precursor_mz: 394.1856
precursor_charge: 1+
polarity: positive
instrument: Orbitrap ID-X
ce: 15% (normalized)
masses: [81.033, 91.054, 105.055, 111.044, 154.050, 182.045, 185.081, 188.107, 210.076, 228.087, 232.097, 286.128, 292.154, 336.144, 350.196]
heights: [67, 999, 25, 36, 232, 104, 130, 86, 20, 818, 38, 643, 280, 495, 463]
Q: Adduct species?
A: [M+H]+
Q: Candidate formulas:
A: C20H27NO7 (-1.1 ppm), C16H23F4N5O2 (-1.2 ppm), C19H25F2N5S (-3.9 ppm); 41 CHNOPSFCl formulas within 5 ppm
Q: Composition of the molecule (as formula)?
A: C20H27NO7
Q: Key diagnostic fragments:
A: 91.054 = benzyl/tropylium
Q: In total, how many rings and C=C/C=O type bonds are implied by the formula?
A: 8
Q: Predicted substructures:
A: ester, carbamate, benzene ring
Q: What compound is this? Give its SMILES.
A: CCOC(=O)COC1CC(NC(=O)OCc2ccccc2)C2OC(C)(C)OC12
